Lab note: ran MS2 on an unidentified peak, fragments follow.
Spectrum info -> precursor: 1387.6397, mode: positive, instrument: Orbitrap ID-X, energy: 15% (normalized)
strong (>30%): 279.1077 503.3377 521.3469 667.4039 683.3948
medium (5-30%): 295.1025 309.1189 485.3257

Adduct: [M+H]+
Neutral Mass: 1386.6303
Precursor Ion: C63H103O33+
Fragments: 309.1189 C12H21O9+, 295.1025 C11H19O9+, 279.1077 C11H19O8+
Formula: C63H102O33
Rdbe: 13
Class: Lipids and lipid-like molecules > Prenol lipids
Np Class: Terpenoids; Triterpenoids; Oleanane triterpenoids
Groups: ester; alcohol; glycoside
Smiles: CC1OC(OC2C(OC(=O)C34CCC(C)(C)CC3C3=CCC5C6(C)CC(O)C(OC7OC(COC8OC(CO)C(O)C(O)C8O)C(O)C(O)C7O)C(CO)(CO)C6CCC5(C)C3(C)CC4O)OCC(O)C2O)C(O)C(O)C1OC1OCC(O)C(OC2OCC(O)(CO)C2O)C1O
Name: platycodin D3
